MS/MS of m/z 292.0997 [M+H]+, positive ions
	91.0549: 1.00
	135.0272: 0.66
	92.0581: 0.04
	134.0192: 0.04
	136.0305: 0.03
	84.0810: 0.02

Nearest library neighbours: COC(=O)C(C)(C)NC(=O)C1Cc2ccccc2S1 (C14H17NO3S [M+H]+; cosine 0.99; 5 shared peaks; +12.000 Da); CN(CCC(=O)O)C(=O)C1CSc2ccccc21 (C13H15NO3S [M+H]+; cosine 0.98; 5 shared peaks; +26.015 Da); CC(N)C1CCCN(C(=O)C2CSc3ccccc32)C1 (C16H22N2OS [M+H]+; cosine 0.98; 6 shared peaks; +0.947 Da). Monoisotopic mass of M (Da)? 291.0929. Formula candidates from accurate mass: C15H17NO3S (-1.7 ppm), C9H18N5O2PS (+1.9 ppm), C12H15F2NO5 (+2.0 ppm), C9H20Cl2FN3O2 (+2.6 ppm), C11H19ClN3O2P (+7.2 ppm); 31 CHNOPSFCl formulas within 10 ppm. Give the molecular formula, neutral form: C15H17NO3S. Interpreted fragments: 135.0272 C8H7S+, 134.0192 C8H6S+, 91.0549 C7H7+. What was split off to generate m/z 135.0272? C7H11NO3. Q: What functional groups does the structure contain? carboxylic acid, amide, thioether, benzene ring, piperidine. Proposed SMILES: O=C(O)C1CCN(C(=O)C2CSc3ccccc32)CC1. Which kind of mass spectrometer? Bruker timsTOF Pro 2. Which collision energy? 60 eV. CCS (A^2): 163.9.
